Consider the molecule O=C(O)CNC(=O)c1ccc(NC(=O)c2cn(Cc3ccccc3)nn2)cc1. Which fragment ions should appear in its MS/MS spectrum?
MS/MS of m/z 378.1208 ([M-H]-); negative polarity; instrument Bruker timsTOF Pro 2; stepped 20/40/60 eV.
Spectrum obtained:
BEGIN PEAKS
378.1210; 100
350.1145; 7
306.1245; 14
304.1086; 5
243.0745; 13
242.0689; 21
219.0404; 6
215.0693; 12
214.0621; 16
193.0624; 23
186.0542; 13
175.0513; 6
149.0725; 69
147.0557; 9
92.0513; 27
END PEAKS
Ion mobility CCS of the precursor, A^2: 189.8
